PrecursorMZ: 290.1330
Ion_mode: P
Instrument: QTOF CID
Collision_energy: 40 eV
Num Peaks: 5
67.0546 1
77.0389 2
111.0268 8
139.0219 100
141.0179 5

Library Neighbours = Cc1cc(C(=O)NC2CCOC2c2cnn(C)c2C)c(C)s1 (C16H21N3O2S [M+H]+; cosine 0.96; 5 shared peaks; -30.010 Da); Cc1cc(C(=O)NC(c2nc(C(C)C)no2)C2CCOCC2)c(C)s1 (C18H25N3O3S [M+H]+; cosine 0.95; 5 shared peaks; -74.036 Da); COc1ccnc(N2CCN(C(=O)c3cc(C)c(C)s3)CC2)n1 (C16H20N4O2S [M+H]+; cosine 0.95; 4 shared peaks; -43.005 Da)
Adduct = [M+H]+
Neutral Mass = 289.1249
Formula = C15H19N3OS
Fragments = 139.0219 C7H7OS+; 111.0268 C6H7S+
Name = 1-(2,5-dimethylthiophene-3-carbonyl)-3-(1H-imidazol-1-yl)piperidine
Smiles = Cc1cc(C(=O)N2CCCC(n3ccnc3)C2)c(C)s1
